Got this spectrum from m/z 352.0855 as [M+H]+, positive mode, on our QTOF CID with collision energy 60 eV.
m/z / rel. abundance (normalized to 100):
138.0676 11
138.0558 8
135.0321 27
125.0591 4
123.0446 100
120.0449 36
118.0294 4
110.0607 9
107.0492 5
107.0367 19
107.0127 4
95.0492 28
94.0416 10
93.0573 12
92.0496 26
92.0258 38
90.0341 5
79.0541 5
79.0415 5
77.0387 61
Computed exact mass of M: 351.0777
Propose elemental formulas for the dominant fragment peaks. 123.0446 C7H7O2+; 120.0449 C7H6NO+; 95.0492 C6H7O+; 92.0258 C6H4O+; 77.0387 C6H5+
What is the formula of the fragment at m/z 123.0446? C7H7O2+
Loss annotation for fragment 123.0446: C9H11NO4S
What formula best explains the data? C16H17NO6S
Equivalents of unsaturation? 9
Groups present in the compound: ester, methoxy, aniline nitrogen, sulfonamide, benzene ring
Tentative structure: COC(=O)c1cccc(NS(=O)(=O)c2cc(OC)ccc2OC)c1
